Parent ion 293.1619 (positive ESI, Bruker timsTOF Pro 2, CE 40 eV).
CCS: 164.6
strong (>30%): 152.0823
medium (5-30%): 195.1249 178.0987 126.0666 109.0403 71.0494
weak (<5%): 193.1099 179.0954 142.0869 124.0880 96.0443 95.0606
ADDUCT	[M+H]+
NEUTRAL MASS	292.1535
FORMULA	C14H20N4O3
PRECURSOR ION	C14H21N4O3+
FRAGMENTS	195.1249 C9H15N4O+, 178.0987 C9H12N3O+, 152.0823 C7H10N3O+, 142.0869 C7H12NO2+, 126.0666 C5H8N3O+, 109.0403 C5H5N2O+, 71.0494 C4H7O+
RDBE	7
SMILES	COc1ccnc(N2CCN(C(=O)C3CCCO3)CC2)n1
